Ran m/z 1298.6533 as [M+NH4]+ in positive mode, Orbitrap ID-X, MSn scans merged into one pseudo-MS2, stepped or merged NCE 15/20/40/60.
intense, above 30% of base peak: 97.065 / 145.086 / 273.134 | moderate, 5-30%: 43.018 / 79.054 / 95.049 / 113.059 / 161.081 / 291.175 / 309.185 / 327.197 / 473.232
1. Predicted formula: C64H96O26
2. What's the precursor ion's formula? C64H100NO26+
3. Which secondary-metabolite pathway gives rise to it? Terpenoids; Steroids; Pregnane steroids
4. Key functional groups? ester, ketone, alcohol, methoxy, glycoside, benzene ring, steroid-type tetracycle
5. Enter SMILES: COC1CC(OC2CCC3(C)C(=CCC4(O)C3C(OC(C)=O)C(OC(=O)c3ccccc3)C3(C)C(C(C)=O)CCC43O)C2)OC(C)C1OC1CC(OC)C(OC2CC(OC)C(OC3OC(C)C(OC4OC(CO)C(O)C(O)C4O)C(OC)C3O)C(C)O2)C(C)O1
6. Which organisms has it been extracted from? Hoya carnosa
